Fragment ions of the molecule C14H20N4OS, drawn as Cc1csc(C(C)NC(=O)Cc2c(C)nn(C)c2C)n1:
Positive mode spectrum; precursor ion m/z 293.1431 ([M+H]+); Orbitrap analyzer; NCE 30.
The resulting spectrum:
above 30% of base peak: [123.0919 [C7H11N2+], 126.0375 [C6H8NS+], 149.0716 [C8H9N2O+]]
5-30%: [151.0871 [C8H11N2O+], 168.1138 [C8H14N3O+]]
below 5%: [143.0641 [C6H11N2S+], 293.1449 [C14H21N4OS+]]
